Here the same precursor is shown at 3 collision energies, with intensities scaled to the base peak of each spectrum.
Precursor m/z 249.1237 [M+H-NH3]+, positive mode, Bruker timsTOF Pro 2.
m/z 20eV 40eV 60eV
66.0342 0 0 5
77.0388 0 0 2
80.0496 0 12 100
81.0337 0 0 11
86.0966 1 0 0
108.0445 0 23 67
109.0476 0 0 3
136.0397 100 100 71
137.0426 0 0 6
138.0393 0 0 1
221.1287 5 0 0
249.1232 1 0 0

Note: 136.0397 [C7H6NO2+] is the top peak at low CE, replaced by 80.0496 [C5H6N+] once the energy is high.
FORMULA	C13H19N3O3
SMILES	CCCCN(CC(N)=O)C(=O)c1ccc(C)[nH]c1=O
